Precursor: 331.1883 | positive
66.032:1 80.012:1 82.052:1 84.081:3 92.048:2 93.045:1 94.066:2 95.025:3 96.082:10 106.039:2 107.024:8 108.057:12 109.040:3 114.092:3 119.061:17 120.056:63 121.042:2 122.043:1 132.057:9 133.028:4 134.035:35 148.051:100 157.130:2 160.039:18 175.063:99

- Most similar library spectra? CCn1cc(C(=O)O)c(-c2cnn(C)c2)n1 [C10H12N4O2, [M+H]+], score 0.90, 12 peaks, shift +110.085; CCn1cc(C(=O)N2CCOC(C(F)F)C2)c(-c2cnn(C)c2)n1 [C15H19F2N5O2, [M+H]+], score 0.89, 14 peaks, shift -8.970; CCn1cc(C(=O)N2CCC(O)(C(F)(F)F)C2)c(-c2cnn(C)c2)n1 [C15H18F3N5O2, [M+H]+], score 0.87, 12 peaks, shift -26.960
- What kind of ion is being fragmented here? [M+H]+
- Possible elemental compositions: C16H22N6O2 (+1.8 ppm), C11H22F4N6O (+5.8 ppm), C8H27ClN10S (-5.8 ppm), C16H24F6 (+8.5 ppm); 38 CHNOPSFCl formulas within 10 ppm
- Best-fit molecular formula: C16H22N6O2
- Substructures: amide, tertiary amine, piperidine, morpholine, pyrazole
- Putative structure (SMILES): CN1CCC2OCCN(C(=O)c3c[nH]nc3-c3cnn(C)c3)C2C1
- Can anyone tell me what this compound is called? 1'-methyl-4-{6-methyl-octahydro-2H-pyrido[4,3-b][1,4]oxazine-4-carbonyl}-1H,1'H-3,4'-bipyrazole
- MS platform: Bruker timsTOF Pro 2
- Energy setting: 60 eV
- CCS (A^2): 183.3
